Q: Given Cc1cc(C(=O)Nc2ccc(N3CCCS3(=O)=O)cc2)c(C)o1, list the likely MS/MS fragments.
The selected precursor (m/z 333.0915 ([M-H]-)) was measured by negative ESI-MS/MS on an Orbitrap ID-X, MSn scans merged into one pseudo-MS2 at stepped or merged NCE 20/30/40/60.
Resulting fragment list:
medium [5-30%]	107.038 [C6H5NO-] / 122.061 [C7H8NO-] / 150.056 / 151.059 / 179.054
tall [30-100%]	63.962 [O2S-] / 269.130 [C16H17N2O2-]
